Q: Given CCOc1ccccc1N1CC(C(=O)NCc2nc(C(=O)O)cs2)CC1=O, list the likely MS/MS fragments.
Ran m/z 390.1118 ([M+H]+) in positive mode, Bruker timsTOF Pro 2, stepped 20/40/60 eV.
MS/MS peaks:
77.0399 4
95.0503 6
120.0454 17
122.0609 21
135.0686 13
141.9975 3
148.0764 4
150.0924 100
176.0717 4
223.0176 4
372.1024 5
390.1125 66
